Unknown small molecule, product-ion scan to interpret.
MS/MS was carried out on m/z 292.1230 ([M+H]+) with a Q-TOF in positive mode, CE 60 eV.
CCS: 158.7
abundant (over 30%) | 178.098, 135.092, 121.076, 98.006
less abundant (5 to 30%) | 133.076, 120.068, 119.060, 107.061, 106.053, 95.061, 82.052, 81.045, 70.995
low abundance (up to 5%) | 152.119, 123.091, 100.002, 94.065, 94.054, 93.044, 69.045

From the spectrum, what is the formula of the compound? C13H17N5OS
Give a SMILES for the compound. c12nccn1CCC(CNC(=O)NCc1cscn1)C2
